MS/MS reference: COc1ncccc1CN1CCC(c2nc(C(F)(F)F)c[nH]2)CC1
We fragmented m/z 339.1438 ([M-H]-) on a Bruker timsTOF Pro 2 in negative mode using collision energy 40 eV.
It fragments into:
strong (>30%): 161.033 216.076 339.145
medium (5-30%): 107.038 108.046 175.049 187.049 188.047 197.077 230.091
weak (<5%): 148.025 174.041 201.051 299.132
Ion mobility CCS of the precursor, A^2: 185.2
